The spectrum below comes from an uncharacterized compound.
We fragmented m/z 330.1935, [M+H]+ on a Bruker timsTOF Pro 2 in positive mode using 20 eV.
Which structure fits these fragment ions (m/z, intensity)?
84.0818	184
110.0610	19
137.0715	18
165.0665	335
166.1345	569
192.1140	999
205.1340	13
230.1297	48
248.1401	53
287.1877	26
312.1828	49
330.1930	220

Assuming [M+H]+, what neutral mass results? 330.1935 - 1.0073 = 329.1862 Da.
Against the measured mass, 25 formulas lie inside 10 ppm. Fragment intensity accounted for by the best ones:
C14H24FN5O3 -0.3 ppm, 84%
C15H28N3O3P -1.8 ppm, 84%
C17H23N5O2 +3.2 ppm, 91%
C14H27N5O2S -7.1 ppm, 84%
Looks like C17H23N5O2 is the answer: fragments fit, +3.2 ppm, RDBE 9.
Consistent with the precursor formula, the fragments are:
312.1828 C17H22N5O+, loss of water (H2O)
248.1401 C13H18N3O2+, loss of C4H6N2
230.1297 C13H16N3O+, loss of C4H8N2O
192.1140 C10H14N3O+, loss of C7H10N2O
166.1345 C9H16N3+, loss of C8H8N2O2
165.0665 C8H9N2O2+, loss of C9H15N3
84.0818 C5H10N+, loss of C12H14N4O2; tetrahydropyridinium (piperidine type)
Verdict: Cc1cnn(C2CCCN(C(=O)Nc3c(C)noc3C3CC3)C2)c1 (formula C17H23N5O2).
